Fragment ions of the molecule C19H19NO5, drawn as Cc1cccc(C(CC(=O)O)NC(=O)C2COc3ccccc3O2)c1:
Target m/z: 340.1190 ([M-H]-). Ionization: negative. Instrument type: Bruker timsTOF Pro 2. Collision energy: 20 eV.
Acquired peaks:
mz:108.045; rel_int:87 | mz:109.029; rel_int:44 | mz:117.070; rel_int:29 | mz:118.029; rel_int:45 | mz:135.045; rel_int:24 |
mz:150.055; rel_int:58 | mz:161.061; rel_int:39 | mz:178.051; rel_int:458 | mz:178.088; rel_int:1000 | mz:340.119; rel_int:219
Collision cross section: 191.8
